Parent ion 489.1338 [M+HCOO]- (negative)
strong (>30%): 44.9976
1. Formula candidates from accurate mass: C25H21ClN4O2 (+0.7 ppm), C15H22ClFN10OS (-3.5 ppm), C24H25ClO6 (+3.7 ppm); 140 CHNOPSFCl formulas within 5 ppm
2. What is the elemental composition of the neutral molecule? C25H21ClN4O2
3. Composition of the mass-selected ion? C26H22ClN4O4-
4. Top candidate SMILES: c1c(Cl)cccc1-c1ccc(C(=O)N2CC(n3cc(COc4ccccc4)nn3)C2)cc1
5. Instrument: Orbitrap ID-X
6. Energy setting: NCE 15
